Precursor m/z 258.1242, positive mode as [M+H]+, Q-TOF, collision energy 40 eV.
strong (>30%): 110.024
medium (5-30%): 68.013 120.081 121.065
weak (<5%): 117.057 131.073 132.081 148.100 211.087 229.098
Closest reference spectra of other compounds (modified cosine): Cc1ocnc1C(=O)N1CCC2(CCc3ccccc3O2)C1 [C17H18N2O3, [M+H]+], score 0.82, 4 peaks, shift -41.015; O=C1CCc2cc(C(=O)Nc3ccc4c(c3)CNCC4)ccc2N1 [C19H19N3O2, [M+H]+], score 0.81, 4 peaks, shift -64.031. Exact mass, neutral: 257.1164. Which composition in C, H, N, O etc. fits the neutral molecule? C14H15N3O2. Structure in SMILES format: Cc1ocnc1C(=O)Nc1ccc2c(c1)CNCC2.
